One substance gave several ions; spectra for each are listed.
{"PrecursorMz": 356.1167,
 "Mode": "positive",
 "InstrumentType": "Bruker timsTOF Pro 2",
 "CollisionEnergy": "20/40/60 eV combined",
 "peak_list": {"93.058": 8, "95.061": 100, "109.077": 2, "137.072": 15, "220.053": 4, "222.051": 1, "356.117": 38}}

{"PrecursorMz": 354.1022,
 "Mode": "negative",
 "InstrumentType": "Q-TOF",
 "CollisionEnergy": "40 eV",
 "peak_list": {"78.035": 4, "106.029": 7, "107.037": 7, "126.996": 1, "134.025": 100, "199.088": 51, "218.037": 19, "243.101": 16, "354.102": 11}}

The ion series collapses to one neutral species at 355.1094 from 356.1167 as [M+H]+, 355.1095 from 354.1022 as [M-H]-.
Top-ranked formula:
C19H18ClN3O2
Main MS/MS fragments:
from the [M+H]+ precursor, 220.053 C12H11ClNO+; 137.072 C7H9N2O+; 95.061 C5H7N2+; 93.058 C6H7N+
Canonical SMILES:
Cn1cc(CCC(=O)Nc2ccc(Oc3ccccc3Cl)cc2)cn1
